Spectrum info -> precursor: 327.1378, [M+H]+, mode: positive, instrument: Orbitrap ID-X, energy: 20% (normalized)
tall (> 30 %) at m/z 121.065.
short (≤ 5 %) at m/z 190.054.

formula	C15H22N2O4S
fragments	121.065 C8H9O+
class	Organoheterocyclic compounds > Piperidines
smiles	COc1ccc(CNC(=O)C2CCN(S(C)(=O)=O)CC2)cc1
